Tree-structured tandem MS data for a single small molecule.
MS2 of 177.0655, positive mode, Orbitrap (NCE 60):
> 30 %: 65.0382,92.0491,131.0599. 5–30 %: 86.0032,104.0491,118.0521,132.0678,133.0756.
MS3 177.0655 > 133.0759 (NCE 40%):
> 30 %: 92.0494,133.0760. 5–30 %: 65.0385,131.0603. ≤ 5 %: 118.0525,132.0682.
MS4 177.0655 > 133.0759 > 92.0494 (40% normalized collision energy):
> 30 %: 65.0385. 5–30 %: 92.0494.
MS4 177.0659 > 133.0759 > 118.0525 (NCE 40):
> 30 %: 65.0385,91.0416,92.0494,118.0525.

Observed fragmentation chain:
C9H9N2O2+ -(CO2)-> C8H9N2+ -(C2H3N)-> C6H6N+
C9H9N2O2+ -(CO2)-> C8H9N2+ -(CH3)-> C7H6N2+
The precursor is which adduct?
[M+H]+
Anyone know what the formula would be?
C9H8N2O2
2D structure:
Cn1cnc2cc(C(=O)O)ccc21
